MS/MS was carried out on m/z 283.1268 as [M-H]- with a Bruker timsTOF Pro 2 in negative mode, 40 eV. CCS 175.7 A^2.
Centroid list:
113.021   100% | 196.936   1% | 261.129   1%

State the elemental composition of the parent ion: C14H17F2N2O2-
m/z 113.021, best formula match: C6H3F2-
Predicted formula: C14H18F2N2O2
Anyone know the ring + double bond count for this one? 6
Which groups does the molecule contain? amide; benzene ring; aryl fluoride
Exam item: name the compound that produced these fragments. N-[(3,4-difluorophenyl)(methylcarbamoyl)methyl]pentanamide
2D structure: c1(F)cc(C(NC(=O)CCCC)C(=O)NC)ccc1F
